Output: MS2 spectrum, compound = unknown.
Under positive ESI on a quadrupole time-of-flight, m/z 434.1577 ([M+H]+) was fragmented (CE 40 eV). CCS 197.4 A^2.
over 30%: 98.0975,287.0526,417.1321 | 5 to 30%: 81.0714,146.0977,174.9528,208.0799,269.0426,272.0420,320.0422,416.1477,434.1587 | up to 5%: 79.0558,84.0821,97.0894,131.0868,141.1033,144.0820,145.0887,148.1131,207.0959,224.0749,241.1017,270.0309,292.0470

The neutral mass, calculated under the [M+H]+ assumption, is 434.1577 - 1.0073 = 433.1504 Da.
Accurate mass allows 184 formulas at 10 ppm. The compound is C21H27N3O3S2 (+2.4 ppm, 10 rings plus double bonds).
The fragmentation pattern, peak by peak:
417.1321 C21H25N2O3S2+, loss of ammonia (H3N)
320.0422 C15H14NO3S2+, loss of C6H14N2
208.0799 C11H14NOS+, loss of C10H14N2O2S
146.0977 C10H12N+, loss of C11H16N2O3S2
98.0975 C6H12N+, loss of C15H16N2O3S2
Which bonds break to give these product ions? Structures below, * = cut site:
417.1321 *CCCCC(*)CNC(=O)c1sccc1S(=O)(=O)N1Cc2ccccc2C(C)C1
320.0422 *C(=O)c1sccc1S(=O)(=O)N1Cc2ccccc2C(C)C1
146.0977 *N1Cc2ccccc2C(C)C1
98.0975 *CC1CCCCN1
ID: CC1CN(S(=O)(=O)c2ccsc2C(=O)NCC2CCCCN2)Cc2ccccc21  FORMULA: C21H27N3O3S2
Chiral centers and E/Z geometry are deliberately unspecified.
